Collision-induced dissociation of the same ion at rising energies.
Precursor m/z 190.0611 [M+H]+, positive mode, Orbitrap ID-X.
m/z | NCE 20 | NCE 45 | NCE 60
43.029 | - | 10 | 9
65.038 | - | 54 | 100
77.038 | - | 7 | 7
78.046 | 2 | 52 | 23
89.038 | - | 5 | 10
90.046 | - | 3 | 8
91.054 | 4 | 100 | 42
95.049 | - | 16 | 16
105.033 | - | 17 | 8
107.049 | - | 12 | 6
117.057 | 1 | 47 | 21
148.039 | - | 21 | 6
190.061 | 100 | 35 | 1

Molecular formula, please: C9H7N3O2. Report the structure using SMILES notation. O=C(O)c1ccc(-n2ccnn2)cc1.
